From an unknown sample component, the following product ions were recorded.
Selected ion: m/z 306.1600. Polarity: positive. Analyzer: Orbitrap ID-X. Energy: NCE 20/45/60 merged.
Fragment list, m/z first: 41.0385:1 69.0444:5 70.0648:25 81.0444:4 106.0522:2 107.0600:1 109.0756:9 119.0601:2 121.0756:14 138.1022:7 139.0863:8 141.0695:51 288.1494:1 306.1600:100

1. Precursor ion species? [M+H]+
2. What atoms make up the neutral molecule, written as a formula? C19H19N3O
3. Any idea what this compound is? 1-{3-[(1H-imidazol-1-yl)methyl]azetidin-1-yl}-2-(naphthalen-1-yl)ethan-1-one
4. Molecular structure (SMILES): O=C(Cc1cccc2ccccc12)N1CC(Cn2ccnc2)C1
